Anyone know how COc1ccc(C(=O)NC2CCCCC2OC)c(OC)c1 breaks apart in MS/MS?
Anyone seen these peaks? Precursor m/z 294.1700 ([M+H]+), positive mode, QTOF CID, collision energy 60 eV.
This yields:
- 165.0555,0.59
- 150.0315,0.23
- 135.0449,0.18
- 122.0369,1.00
- 109.0653,0.07
- 107.0496,0.07
- 107.0132,0.53
- 94.0416,0.12
- 92.0258,0.27
- 79.0543,0.06
- 79.0181,0.20
- 77.0387,0.44
CCS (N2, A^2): 167.1
